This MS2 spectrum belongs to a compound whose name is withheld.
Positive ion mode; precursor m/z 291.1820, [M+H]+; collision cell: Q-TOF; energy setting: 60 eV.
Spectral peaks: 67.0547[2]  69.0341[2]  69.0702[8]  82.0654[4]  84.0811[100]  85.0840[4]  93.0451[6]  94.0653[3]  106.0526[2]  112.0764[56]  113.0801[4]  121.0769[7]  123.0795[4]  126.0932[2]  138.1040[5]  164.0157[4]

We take [M+H]+, so the intact neutral weighs 291.1820 - 1.0073 = 290.1747 Da.
10 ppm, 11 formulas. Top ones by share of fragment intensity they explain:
C15H22N4O2 +1.5 ppm, 94%
C12H23FN4O3 -2.4 ppm, 90%
C13H27N2O3P -4.2 ppm, 87%
C8H19FN10O +6.9 ppm, 94%
Parsimony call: C15H22N4O2 (+1.5 ppm, RDBE 7) beats C8H19FN10O, which covers the fragments equally but needs more heteroatom kinds.
The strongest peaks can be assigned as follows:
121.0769 C7H9N2+, loss of C8H14N2O2
112.0764 C6H10NO+, loss of C9H13N3O
93.0451 C5H5N2+, loss of C10H18N2O2
84.0811 C5H10N+, loss of C10H13N3O2; tetrahydropyridinium (piperidine type)
69.0702 C5H9+, loss of C10H14N4O2
Cleaved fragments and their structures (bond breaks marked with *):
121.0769 *c1nccnc1C(C)C
84.0811 *C1CCCN(*)C1
Name: 1-acetyl-N-[3-(propan-2-yl)pyrazin-2-yl]piperidine-3-carboxamide; Formula: C15H22N4O2; SMILES: c1cnc(C(C)C)c(NC(=O)C2CCCN(C(C)=O)C2)n1
